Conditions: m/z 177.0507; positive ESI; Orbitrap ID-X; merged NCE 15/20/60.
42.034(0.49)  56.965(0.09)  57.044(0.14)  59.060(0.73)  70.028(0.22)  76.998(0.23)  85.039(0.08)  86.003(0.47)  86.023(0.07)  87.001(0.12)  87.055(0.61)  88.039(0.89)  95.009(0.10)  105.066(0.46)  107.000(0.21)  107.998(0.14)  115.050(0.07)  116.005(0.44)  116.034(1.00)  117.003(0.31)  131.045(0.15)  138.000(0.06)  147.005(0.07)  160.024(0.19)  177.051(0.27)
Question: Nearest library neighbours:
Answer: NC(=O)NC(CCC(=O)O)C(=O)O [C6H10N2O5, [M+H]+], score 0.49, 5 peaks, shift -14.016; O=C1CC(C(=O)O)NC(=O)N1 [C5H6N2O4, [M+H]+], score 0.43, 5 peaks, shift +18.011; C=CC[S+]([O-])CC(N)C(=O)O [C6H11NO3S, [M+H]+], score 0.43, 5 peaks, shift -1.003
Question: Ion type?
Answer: [M+H]+
Question: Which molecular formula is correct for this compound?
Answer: C5H8N2O5
Question: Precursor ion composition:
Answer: C5H9N2O5+
Question: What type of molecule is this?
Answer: Organic acids and derivatives > Carboxylic acids and derivatives > Amino acids, peptides, and analogues
Question: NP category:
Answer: Amino acids and Peptides / Small peptides / Aminoacids
Question: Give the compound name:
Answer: Dencichin
Question: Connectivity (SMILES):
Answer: NC(CNC(=O)C(=O)O)C(=O)O
Question: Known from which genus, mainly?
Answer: Lathyrus
